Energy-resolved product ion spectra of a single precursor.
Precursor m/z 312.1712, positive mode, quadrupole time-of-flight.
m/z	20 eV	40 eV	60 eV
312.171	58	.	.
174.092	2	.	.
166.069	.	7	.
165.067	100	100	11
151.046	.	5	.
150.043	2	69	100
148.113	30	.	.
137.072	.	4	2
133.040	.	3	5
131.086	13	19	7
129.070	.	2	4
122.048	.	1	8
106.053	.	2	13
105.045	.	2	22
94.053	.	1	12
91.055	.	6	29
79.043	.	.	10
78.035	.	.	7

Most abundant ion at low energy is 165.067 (C8H9N2O2+); at high energy it is 150.043 (C7H6N2O2+).
- Which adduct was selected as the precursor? [M+H]+
- Write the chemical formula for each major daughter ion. 165.067 C8H9N2O2+; 150.043 C7H6N2O2+; 148.113 C10H14N+; 131.086 C10H11+; 106.053 C6H6N2+; 105.045 C6H5N2+; 94.053 C5H6N2+; 91.055 C7H7+
- Empirical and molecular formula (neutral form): C18H21N3O2
- Resolved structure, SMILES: COc1ncc(C)cc1NC(=O)N1CCCC1c1ccccc1
